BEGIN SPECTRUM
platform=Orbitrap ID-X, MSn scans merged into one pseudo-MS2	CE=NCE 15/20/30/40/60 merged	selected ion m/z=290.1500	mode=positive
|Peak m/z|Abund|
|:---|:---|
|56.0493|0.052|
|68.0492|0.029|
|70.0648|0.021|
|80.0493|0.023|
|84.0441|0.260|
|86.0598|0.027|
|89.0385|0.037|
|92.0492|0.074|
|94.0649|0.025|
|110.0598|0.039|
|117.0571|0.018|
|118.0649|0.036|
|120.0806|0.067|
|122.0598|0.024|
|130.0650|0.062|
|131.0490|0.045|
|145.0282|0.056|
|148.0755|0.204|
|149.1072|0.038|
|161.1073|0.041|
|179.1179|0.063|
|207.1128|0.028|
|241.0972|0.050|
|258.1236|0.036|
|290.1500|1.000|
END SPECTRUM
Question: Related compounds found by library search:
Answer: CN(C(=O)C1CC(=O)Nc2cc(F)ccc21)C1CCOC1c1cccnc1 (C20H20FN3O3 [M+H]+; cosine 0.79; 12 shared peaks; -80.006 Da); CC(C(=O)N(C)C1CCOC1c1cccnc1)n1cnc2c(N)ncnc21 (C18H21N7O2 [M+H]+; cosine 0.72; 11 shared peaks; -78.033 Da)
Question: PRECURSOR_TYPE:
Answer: [M+H]+
Question: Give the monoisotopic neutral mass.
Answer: 289.1426
Question: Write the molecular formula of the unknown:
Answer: C15H19N3O3
Question: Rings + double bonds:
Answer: 8
Question: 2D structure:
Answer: CN(C(=O)C1CCC(=O)N1)C1CCOC1c1cccnc1
